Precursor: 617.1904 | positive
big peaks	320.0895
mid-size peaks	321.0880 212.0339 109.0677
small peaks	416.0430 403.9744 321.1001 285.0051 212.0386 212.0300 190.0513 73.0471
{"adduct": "[2M+Na]+", "formula": "C17H15NO4", "fragments": "320.0895 C17H15NNaO4+; 212.0300 C10H7NNaO3+", "smiles": "Cc1ccc(C(C)NC(=O)c2cc(=O)c3ccccc3o2)o1", "name": "N-[1-(5-methylfuran-2-yl)ethyl]-4-oxo-4H-chromene-2-carboxamide", "instrument": "Bruker timsTOF Pro 2", "collision_energy": "40 eV", "ccs": "226.6"}
